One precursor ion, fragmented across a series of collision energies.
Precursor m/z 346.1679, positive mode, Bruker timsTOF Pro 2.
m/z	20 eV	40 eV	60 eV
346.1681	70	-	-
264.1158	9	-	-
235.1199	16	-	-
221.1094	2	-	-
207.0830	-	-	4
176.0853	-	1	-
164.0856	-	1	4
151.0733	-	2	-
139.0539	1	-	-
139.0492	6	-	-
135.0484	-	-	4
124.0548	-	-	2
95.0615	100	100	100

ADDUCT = [M+H]+
FORMULA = C17H20FN5O2
SMILES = Cn1cc(CNC(=O)NC2CCCN(c3cccc(F)c3)C2=O)cn1
